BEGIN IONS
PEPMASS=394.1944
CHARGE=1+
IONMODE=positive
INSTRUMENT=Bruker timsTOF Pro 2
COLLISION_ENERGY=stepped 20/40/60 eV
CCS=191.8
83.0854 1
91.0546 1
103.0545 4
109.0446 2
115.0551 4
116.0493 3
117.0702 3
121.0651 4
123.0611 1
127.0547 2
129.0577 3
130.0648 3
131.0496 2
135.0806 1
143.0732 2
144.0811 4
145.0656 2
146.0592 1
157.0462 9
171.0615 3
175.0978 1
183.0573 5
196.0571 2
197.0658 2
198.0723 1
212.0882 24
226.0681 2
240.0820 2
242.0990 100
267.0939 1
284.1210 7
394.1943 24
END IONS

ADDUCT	[M+H]+
FORMULA	C20H25F2N3O3
SMILES	C(F)(F)Oc1cccc(C2CN(Cc3noc(C4CCCCC4)n3)CCO2)c1
